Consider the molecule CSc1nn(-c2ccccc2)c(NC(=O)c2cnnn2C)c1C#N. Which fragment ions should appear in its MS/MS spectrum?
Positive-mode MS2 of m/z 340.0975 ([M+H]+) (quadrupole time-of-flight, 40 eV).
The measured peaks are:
77.0391 [23](C6H5+) 82.0296 [51] 131.0616 [25] 145.0400 [43] 167.0483 [33] 168.0555 [23](C10H6N3+) 170.0712 [23](C10H8N3+) 195.0688 [37] 209.0822 [24] 210.0539 [64] 236.0938 [35] 257.0491 [100](C12H9N4OS+)
Collision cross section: 179.9
